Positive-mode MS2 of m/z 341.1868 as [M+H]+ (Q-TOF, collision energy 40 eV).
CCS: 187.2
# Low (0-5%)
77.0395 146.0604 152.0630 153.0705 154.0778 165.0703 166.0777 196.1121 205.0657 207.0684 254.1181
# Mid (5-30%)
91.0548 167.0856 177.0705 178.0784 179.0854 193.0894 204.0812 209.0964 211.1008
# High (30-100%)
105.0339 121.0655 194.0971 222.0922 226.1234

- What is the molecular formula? C20H24N2O3
- Substructure-indicative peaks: 91.0548 = benzyl/tropylium
- What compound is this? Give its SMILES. COC(C(=O)Nc1cccc(CN2CCOCC2)c1)c1ccccc1
